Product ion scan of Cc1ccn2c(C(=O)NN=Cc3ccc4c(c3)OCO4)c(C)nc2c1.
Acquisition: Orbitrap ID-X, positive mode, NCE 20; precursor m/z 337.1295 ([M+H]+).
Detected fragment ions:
| m/z | rel. int. | ion |
|---|---|---|
| 337.129 | 100 | C18H17N4O3+ |
| 190.098 | 3 | C10H12N3O+ |
| 147.092 | 21 | C9H11N2+ |
